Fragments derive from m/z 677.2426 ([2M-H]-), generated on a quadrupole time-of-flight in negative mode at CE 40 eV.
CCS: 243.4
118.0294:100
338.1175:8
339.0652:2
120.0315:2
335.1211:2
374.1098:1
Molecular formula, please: C15H21N3O4S
SMILES: c1ccc(OCC(O)CN2CCC(S(=O)(=O)NC)C2)c(C#N)c1
What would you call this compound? 1-[3-(2-cyanophenoxy)-2-hydroxypropyl]-N-methylpyrrolidine-3-sulfonamide
